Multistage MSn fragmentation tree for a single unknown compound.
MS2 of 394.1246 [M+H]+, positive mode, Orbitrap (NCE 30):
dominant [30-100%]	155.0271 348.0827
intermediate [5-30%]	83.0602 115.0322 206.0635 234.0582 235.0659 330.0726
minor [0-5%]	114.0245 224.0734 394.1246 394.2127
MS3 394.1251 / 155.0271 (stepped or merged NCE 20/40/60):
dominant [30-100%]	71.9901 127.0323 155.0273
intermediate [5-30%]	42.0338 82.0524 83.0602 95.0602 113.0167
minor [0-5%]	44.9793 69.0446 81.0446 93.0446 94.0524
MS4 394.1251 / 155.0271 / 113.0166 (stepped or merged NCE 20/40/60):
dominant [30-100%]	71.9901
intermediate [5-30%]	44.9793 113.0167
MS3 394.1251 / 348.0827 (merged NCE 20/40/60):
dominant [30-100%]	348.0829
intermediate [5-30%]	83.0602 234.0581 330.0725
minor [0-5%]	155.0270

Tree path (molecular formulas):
C18H24N3O3S2+, minus C12H17NO2S gives C6H7N2OS+, minus C2H2O gives C4H5N2S+
C18H24N3O3S2+, minus C2H6O gives C16H18N3O2S2+
{"formula": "C18H23N3O3S2", "smiles": "CCOC(=O)c1c(NC(=O)CSc2nccn2C)sc2c1CCCCC2"}
